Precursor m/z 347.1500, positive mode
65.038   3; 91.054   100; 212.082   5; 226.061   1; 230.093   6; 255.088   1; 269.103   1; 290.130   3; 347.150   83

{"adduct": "[M+H]+", "formula": "C20H18N4O2", "fragments": "91.054 C7H7+", "diagnostic_ions": "91.054 = benzyl/tropylium", "smiles": "O=c1c2c(nc(-c3ccccc3)n2C)n(Cc2ccccc2)c(=O)n1C", "name": "3-benzyl-1,7-dimethyl-8-phenyl-3,7-dihydro-1H-purine-2,6-dione", "instrument": "Orbitrap ID-X", "collision_energy": "merged NCE 20/45/60"}
